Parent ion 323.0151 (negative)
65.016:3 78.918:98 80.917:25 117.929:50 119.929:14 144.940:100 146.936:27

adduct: [M-H]-
formula: C12H13BrN4O2
precursor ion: C12H12BrN4O2-
fragments: 144.940 C3H2BrN2-, 78.918 Br-
smiles: CCOc1ncccc1CNC(=O)c1[nH]ncc1Br
instrument: Bruker timsTOF Pro 2
collision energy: 40 eV
ccs: 170.2
